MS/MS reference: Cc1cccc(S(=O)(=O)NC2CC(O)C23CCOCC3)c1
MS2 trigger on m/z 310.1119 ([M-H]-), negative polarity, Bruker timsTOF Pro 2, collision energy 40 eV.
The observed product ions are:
m/z (Th) | INTENSITY | Ion
63.9633 | 5 | O2S-
91.0557 | 9 | C7H7-
106.0668 | 11 | C7H8N-
107.0512 | 5 | C7H7O-
155.0176 | 100 | C7H7O2S-
170.0284 | 20 | C7H8NO2S-
196.0427 | 7 | C9H10NO2S-
262.0906 | 4 | C14H16NO2S-
266.0863 | 8 | C13H16NO3S-
292.1018 | 8 | C15H18NO3S-
CCS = 172.5
